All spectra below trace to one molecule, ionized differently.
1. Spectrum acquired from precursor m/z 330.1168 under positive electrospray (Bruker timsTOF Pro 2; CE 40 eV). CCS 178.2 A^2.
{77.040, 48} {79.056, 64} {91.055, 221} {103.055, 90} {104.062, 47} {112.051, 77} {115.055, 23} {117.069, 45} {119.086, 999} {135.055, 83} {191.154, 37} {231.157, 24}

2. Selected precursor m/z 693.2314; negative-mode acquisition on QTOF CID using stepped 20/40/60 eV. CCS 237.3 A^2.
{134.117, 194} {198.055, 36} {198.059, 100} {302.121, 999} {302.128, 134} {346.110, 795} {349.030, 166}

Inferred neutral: 347.1201 from 330.1168 as [M+H-H2O]+; 347.1193 from 693.2314 as [2M-H]-
What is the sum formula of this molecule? C18H21NO4S. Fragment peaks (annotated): from the [M+H-H2O]+ precursor, 119.086 C9H11+, 104.062 C8H8+, 103.055 C8H7+, 91.055 C7H7+, 77.040 C6H5+. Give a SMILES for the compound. Cc1cc(C)c(S(=O)(=O)NCc2ccccc2CC(=O)O)c(C)c1.
